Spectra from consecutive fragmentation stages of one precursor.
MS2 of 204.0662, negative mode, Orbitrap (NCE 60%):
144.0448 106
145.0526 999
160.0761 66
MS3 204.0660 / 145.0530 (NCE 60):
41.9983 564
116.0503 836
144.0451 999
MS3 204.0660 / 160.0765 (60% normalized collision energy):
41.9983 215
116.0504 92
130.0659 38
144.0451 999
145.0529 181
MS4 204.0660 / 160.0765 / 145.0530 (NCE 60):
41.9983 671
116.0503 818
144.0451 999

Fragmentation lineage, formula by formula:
C11H10NO3-, minus C2H3O2 gives C9H7NO-
C11H10NO3-, minus CO2 gives C10H10NO-, minus CH3 gives C9H7NO-
{"adduct": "[M-H]-", "formula": "C11H11NO3", "smiles": "CC1(C)C(=O)Nc2cc(C(=O)O)ccc21"}
